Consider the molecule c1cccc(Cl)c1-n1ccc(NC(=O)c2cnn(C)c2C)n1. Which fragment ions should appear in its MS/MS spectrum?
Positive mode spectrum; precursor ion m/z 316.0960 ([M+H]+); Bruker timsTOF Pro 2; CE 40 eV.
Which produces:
+++ [30-100%]: 123.0562 298.0866
++ [5-30%]: 97.0772 142.0535 220.0287
+ [0-5%]: 82.0299 120.0569 177.0226 194.0494 216.0331 233.0610 244.0283
CCS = 173.2
